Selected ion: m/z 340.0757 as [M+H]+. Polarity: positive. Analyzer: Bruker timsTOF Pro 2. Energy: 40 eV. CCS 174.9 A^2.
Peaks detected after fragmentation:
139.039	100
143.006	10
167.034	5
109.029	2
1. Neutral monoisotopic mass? 339.0674
2. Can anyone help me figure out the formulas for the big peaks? 167.034 C8H7O4+, 143.006 C7H5ClF+, 139.039 C7H7O3+
3. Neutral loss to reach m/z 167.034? C8H9ClFN
4. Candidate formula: C16H15ClFNO4
5. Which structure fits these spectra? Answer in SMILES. Cc1occc(=O)c1OCC(=O)N(C)Cc1ccc(F)c(Cl)c1
6. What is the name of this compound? N-[(3-chloro-4-fluorophenyl)methyl]-N-methyl-2-[(2-methyl-4-oxo-4H-pyran-3-yl)oxy]acetamide
